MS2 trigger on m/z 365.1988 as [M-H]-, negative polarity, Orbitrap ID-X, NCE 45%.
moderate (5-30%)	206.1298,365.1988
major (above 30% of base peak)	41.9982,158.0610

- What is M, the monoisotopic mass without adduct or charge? 366.2056
- Formula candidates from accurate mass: C14H26N10S (-0.5 ppm), C16H29F3N4S (-1.2 ppm), C21H26N4O2 (+1.4 ppm), C15H28F2N4O4 (-4.9 ppm); 21 CHNOPSFCl formulas within 5 ppm
- Best-fit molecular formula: C21H26N4O2
- Which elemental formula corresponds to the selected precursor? C21H25N4O2-
- Which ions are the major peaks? 206.1298 C11H16N3O-; 158.0610 C10H8NO-; 41.9982 CNO-
- Is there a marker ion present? 41.9982 = cyanate
- Predicted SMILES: C1CCCCC1c1nn(C)cc1C(=O)NCCC1C(=O)Nc2ccccc21
